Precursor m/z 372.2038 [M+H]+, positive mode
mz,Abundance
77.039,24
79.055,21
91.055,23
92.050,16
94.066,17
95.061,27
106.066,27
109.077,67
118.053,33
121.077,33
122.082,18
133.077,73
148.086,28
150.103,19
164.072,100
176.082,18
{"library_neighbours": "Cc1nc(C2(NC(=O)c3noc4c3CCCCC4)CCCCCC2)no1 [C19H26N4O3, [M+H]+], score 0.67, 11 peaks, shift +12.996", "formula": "C19H25N5O3", "smiles": "C1CCCc2c(C(=O)N3CC(NC(C)=O)C(c4ccnn4C)C3)noc2C1", "instrument": "Bruker timsTOF Pro 2", "collision_energy": "60 eV", "ccs": "198.5"}
